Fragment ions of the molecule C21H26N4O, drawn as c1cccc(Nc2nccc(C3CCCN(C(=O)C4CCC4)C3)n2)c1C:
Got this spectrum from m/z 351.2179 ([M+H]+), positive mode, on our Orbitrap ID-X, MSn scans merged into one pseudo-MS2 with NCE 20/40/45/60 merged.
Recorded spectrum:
dominant (>30%): 226.1338 [C14H16N3+]; 252.1492 [C16H18N3+]; 94.0650 [C6H8N+]; 222.1025 [C14H12N3+]; 221.1072 [C15H13N2+]; 95.0728 [C6H9N+]; 240.1493 [C15H18N3+]; 80.0493 [C5H6N+]; 120.0807 [C8H10N+]; 269.1757 [C16H21N4+]. intermediate (5-30%): 220.0869 [C14H10N3+]; 121.0885 [C8H11N+].
